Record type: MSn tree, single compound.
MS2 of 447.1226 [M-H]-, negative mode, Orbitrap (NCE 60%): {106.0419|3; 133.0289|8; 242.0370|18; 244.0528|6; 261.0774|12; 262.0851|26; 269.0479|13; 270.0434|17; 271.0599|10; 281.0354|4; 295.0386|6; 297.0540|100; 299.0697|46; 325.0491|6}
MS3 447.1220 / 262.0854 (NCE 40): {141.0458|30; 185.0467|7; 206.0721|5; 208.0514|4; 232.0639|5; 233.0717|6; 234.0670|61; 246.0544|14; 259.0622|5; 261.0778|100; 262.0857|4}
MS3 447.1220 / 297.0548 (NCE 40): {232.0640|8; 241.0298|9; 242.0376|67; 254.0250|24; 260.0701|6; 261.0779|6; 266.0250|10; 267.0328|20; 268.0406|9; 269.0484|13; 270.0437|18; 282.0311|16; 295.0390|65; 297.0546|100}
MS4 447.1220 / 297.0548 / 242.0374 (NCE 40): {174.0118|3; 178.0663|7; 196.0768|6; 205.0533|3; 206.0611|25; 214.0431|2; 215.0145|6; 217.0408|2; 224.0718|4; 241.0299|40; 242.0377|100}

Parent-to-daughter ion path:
C24H20ClN4O3-, minus C9H10ClO2 gives C15H10N4O-
C24H20ClN4O3-, minus C9H10O2 gives C15H10ClN4O-
formula	C24H21ClN4O3
smiles	COc1ccccc1CC(=O)N1CCc2c(nc3cc(-c4ccccc4Cl)[nH]n3c2=O)C1
